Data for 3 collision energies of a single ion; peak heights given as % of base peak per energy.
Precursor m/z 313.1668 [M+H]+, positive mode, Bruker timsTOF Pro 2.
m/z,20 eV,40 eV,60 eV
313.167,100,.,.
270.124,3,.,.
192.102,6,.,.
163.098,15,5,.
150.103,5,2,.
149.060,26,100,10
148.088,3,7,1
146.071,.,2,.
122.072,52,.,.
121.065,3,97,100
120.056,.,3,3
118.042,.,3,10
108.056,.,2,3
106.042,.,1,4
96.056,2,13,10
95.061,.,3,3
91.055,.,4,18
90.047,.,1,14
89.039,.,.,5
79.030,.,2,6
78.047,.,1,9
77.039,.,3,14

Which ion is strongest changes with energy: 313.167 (C17H21N4O2+) at the low end, 121.065 (C8H9O+) at the high end.
Fragments: 163.098 C8H11N4+, 149.060 C9H9O2+, 122.072 C6H8N3+, 121.065 C8H9O+, 96.056 C4H6N3+, 91.055 C7H7+, 90.047 C7H6+, 77.039 C6H5+
Formula: C17H20N4O2
Smiles: COC(=O)c1ccc(CN2CCN(c3ncccn3)CC2)cc1
